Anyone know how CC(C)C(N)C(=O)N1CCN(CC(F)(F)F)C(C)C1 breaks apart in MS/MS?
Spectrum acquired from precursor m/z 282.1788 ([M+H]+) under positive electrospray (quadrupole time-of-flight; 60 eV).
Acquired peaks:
72.0809 100 C4H10N+
84.0814 4 C5H10N+
106.0466 88 C4H6F2N+
120.0619 2 C5H8F2N+
126.0530 64 C4H7F3N+
140.0690 5 C5H9F3N+
183.1119 2 C7H14F3N2+
Ion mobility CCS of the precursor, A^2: 163.3
